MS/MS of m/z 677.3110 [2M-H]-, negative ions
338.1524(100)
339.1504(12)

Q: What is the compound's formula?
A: C19H21N3O3
Q: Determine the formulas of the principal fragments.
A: 338.1524 C19H20N3O3-
Q: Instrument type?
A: Bruker timsTOF Pro 2
Q: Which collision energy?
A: 20 eV
Q: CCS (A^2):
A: 250.7
